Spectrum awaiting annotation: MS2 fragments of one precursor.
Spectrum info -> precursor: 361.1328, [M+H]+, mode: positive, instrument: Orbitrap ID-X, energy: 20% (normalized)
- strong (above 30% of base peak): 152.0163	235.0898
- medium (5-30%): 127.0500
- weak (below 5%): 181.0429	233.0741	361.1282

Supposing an [M+H]+ ion, M works out to 361.1328 - 1.0073 = 360.1255 Da.
Formula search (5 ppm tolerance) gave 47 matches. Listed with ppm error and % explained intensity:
C17H20N4O3S -0.2 ppm, 100%
C11H21N8O2PS +2.6 ppm, 100%
C14H21FN4O4S -3.4 ppm, 100%
C10H17FN10O2S +4.0 ppm, 100%
Tied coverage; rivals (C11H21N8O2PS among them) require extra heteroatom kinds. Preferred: C17H20N4O3S, -0.2 ppm, RDBE 10.
What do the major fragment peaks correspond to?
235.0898 C12H15N2OS+, loss of C5H6N2O2
181.0429 C8H9N2OS+, loss of C9H12N2O2
152.0163 C7H6NOS+, loss of C10H15N3O2
127.0500 C5H7N2O2+, loss of C12H14N2OS
Assigned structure COc1cnc(OC2CCN(C(=O)c3cccnc3SC)CC2)nc1; molecular formula C17H20N4O3S.
